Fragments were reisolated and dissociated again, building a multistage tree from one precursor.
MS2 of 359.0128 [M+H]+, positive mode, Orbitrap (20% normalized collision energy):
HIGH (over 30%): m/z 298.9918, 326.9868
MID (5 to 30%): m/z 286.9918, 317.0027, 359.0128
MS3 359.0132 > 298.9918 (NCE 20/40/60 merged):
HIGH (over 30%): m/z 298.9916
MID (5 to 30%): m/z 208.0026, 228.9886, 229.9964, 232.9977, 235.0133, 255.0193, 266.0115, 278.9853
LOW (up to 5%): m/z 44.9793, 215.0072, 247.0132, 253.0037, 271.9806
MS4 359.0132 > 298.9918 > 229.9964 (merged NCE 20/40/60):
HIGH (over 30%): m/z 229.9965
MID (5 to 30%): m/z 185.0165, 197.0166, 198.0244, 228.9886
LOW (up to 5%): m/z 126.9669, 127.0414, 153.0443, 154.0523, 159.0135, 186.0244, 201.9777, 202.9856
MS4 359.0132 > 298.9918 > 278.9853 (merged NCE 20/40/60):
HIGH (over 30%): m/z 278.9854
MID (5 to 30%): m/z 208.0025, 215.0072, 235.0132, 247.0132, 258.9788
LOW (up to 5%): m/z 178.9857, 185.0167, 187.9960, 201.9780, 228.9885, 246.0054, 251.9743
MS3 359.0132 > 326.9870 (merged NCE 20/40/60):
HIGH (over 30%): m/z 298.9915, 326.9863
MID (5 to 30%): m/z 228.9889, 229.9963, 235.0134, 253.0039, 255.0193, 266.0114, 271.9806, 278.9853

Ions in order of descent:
C14H10F3N2O2S2+ -(C2H4O2)-> C12H6F3N2S2+ -(CF3)-> C11H6N2S2+
C14H10F3N2O2S2+ -(C2H4O2)-> C12H6F3N2S2+ -(FH)-> C12H5F2N2S2+
C14H10F3N2O2S2+ -(CH4O)-> C13H6F3N2OS2+
{"formula": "C14H9F3N2O2S2", "smiles": "c1c(C(F)(F)F)nc(SCc2cccs2)c(C#N)c1C(=O)OC", "name": "methyl 3-cyano-2-[(2-thienylmethyl)sulfanyl]-6-(trifluoromethyl)isonicotinate"}
